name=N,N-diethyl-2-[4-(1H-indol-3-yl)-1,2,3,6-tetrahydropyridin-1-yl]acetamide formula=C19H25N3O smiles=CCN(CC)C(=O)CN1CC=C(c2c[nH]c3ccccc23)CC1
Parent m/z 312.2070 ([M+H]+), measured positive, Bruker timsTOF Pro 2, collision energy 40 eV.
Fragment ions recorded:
72.0806:18[C4H10N+] 74.0963:8[C4H12N+] 86.0963:100[C5H12N+] 114.0919:3[C6H12NO+] 117.0578:2[C8H7N+] 143.1184:40[C7H15N2O+] 167.0730:5[C12H9N+] 182.0967:7[C13H12N+]
Collision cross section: 183.7
